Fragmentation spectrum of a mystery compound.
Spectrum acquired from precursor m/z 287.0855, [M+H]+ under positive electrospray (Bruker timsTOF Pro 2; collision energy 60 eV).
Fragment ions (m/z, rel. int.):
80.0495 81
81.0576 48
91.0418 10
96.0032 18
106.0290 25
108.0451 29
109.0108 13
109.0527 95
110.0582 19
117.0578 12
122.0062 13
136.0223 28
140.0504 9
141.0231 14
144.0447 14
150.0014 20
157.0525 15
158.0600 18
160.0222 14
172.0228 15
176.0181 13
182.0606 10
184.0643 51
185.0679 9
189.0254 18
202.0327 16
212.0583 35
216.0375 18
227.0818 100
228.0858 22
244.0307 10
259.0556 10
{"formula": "C15H14N2O2S", "smiles": "Cn1cc(C(=O)N2CCSc3ccccc32)ccc1=O"}
